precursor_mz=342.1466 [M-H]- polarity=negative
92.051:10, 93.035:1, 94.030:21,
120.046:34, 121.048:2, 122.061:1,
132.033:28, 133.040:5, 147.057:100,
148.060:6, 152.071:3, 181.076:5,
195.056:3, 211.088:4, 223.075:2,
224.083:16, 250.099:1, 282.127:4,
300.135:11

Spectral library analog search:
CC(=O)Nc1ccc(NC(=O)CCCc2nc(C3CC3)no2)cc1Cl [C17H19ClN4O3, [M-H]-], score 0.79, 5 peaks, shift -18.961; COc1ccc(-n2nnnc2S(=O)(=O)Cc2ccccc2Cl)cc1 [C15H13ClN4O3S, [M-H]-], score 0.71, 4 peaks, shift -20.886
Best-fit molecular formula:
C18H21N3O4
Which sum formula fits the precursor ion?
C18H20N3O4-
Any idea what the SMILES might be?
COCCn1cc(C(=O)Nc2ccccc2N(C)C(C)=O)ccc1=O
Instrument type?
Bruker timsTOF Pro 2
Which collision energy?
40 eV
Collision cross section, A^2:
180.8
